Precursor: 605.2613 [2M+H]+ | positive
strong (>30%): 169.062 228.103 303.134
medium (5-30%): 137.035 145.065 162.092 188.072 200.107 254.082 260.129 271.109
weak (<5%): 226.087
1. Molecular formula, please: C16H18N2O4
2. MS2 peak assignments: 303.134 C16H19N2O4+; 260.129 C15H18NO3+; 254.082 C15H12NO3+; 228.103 C14H14NO2+; 188.072 C11H10NO2+; 169.062 C7H9N2O3+; 145.065 C10H9O+; 137.035 C6H5N2O2+
3. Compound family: Phenol ethers
4. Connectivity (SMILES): COC(=O)C1=C(C)NC(=O)NC1C=Cc1ccccc1OC
5. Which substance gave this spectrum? methyl 4-[2-(2-methoxyphenyl)ethenyl]-6-methyl-2-oxo-1,2,3,4-tetrahydropyrimidine-5-carboxylate
6. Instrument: Bruker timsTOF Pro 2
7. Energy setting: 20/40/60 eV combined
8. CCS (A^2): 240.5
